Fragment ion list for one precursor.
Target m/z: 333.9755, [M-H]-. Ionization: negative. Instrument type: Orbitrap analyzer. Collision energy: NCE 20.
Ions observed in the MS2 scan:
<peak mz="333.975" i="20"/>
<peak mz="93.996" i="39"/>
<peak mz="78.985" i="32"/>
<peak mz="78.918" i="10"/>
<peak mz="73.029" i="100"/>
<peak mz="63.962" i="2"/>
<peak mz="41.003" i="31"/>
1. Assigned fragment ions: 93.996 CH4NO2S-; 78.985 CH3O2S-; 78.918 Br-; 73.029 C3H5O2-; 41.003 C2HO-
2. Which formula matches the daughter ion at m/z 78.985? CH3O2S-
3. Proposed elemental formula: C11H14BrNO4S
4. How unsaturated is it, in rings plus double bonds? 5
5. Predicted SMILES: COC(=O)CC(NS(C)(=O)=O)c1ccc(Br)cc1
